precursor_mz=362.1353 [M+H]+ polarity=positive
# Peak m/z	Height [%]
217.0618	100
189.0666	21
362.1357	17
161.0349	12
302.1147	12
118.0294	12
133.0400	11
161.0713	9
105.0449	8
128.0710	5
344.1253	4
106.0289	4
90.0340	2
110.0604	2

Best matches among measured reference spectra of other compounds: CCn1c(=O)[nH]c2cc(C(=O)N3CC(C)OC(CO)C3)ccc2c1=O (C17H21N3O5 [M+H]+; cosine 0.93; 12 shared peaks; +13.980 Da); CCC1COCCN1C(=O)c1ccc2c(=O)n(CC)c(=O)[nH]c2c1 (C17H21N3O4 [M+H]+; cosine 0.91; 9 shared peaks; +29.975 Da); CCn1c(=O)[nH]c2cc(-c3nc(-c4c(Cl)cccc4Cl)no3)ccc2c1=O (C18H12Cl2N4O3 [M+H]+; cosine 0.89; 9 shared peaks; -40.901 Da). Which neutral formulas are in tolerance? C17H19N3O6 (+1.8 ppm), C20H18F3NO2 (-2.6 ppm), C14H23ClF3NO4 (+3.5 ppm), C15H24ClF4NS (+7.2 ppm); 87 CHNOPSFCl formulas within 10 ppm. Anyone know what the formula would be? C17H19N3O6. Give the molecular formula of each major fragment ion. 302.1147 C15H16N3O4+, 217.0618 C11H9N2O3+, 189.0666 C10H9N2O2+, 161.0349 C8H5N2O2+, 133.0400 C7H5N2O+. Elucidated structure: C(C)n1c(=O)[nH]c2cc(C(=O)N3CCOC(CC(=O)O)C3)ccc2c1=O. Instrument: Bruker timsTOF Pro 2. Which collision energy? stepped 20/40/60 eV. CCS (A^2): 186.6.
